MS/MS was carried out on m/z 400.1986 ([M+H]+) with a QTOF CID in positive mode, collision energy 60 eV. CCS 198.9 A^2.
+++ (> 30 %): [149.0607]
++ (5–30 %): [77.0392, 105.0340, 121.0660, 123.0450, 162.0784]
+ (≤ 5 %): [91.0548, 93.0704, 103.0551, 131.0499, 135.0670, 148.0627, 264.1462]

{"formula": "C20H25N5O4", "smiles": "CN(Cc1ccc2c(c1)OCCO2)c1ncnc2c1ncn2CC(C)(CO)CO", "name": "2-[(6-{[(2,3-dihydro-1,4-benzodioxin-6-yl)methyl](methyl)amino}-9H-purin-9-yl)methyl]-2-methylpropane-1,3-diol"}
